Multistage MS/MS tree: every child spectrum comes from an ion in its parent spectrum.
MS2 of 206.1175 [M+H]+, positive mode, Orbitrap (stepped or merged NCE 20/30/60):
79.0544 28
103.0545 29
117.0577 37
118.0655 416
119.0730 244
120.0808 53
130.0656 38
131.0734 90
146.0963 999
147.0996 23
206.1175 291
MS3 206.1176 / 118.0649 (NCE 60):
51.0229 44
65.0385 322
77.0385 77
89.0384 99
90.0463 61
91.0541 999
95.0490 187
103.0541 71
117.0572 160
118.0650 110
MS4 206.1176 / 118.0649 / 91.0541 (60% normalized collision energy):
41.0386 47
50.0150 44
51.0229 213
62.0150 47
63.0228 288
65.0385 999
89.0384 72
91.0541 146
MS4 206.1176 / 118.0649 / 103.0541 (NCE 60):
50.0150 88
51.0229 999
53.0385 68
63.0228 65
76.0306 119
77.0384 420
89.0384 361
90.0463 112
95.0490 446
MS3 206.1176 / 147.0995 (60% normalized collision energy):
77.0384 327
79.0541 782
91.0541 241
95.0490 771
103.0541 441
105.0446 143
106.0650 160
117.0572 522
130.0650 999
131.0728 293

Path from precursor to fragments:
C12H16NO2+, minus C4H8O2 gives C8H8N+, minus CHN gives C7H7+
C12H16NO2+, minus C4H8O2 gives C8H8N+, minus HN gives C8H7+
Molecular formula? C12H15NO2. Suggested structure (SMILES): O=C(O)CC(C)N1CCc2ccccc21.
